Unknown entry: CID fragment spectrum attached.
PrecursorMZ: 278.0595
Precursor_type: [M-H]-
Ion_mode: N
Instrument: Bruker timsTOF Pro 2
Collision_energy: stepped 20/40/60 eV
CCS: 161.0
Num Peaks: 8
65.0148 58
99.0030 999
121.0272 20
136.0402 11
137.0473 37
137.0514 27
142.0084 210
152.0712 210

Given [M-H]-, one obtains M = 278.0595 + 1.0073 = 279.0668 Da.
Within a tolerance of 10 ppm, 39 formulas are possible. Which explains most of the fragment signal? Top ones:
C7H14ClN7OS -0.5 ppm, 100%
C12H13N3O3S -3.5 ppm, 100%
C7H11ClFN7O2 +7.5 ppm, 100%
C9H14FN3O4S -7.6 ppm, 100%
C7H8F3N7O2 -8.5 ppm, 100%
Coverage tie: C12H13N3O3S and C7H8F3N7O2. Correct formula C12H13N3O3S, mass error -3.5 ppm, RDBE 8.
Peak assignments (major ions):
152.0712 C8H10NO2-, loss of C4H2N2OS
142.0084 C4H4N3OS-, loss of C8H8O2
137.0473 C7H7NO2-, loss of C5H5N2OS
99.0030 C3H3N2S-, loss of C9H9NO3
Annotated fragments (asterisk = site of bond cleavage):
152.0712 *NCc1ccc(O)c(OC)c1
142.0084 *NC(=O)Nc1nccs1
137.0473 *NCc1ccc(O)c(O*)c1
99.0030 *Nc1nccs1
Pretty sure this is 1-[(4-hydroxy-3-methoxyphenyl)methyl]-3-(1,3-thiazol-2-yl)urea, C12H13N3O3S, SMILES COc1cc(CNC(=O)Nc2nccs2)ccc1O.
